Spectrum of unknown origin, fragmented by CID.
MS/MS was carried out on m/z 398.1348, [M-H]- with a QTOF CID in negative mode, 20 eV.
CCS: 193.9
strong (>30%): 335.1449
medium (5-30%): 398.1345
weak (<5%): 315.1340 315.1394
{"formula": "C21H22FN3O2S", "smiles": "CS(=O)Cc1cccc(C(=O)N2CCC(c3nc4c(F)cccc4[nH]3)CC2)c1", "name": "4-fluoro-2-{1-[3-(methanesulfinylmethyl)benzoyl]piperidin-4-yl}-1H-1,3-benzodiazole"}
